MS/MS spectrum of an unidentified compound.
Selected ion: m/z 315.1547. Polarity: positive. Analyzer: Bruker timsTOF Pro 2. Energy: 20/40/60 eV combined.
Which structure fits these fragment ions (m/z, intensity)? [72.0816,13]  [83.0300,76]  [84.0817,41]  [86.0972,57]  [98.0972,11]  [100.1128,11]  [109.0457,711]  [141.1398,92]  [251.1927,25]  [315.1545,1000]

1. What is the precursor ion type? [M+H]+
2. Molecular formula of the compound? C15H23FN2O2S
3. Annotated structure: CCN1CCCN(S(=O)(=O)Cc2cccc(F)c2)C(C)C1
